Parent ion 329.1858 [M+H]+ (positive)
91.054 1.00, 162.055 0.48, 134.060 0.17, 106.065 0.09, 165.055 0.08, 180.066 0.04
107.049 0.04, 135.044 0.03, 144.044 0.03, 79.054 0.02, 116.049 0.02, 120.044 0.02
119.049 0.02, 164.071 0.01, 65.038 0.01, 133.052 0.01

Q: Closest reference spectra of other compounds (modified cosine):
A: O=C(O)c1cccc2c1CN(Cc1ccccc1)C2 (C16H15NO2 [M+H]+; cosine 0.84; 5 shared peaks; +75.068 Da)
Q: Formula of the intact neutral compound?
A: C19H24N2O3
Q: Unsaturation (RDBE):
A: 9
Q: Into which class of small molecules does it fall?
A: Benzene and substituted derivatives / Benzoic acids and derivatives
Q: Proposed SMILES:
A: CC(CCc1ccccc1)NCC(O)c1ccc(O)c(C(N)=O)c1
Q: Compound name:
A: labetalol
Q: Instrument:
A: Orbitrap ID-X
Q: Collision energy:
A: NCE 60
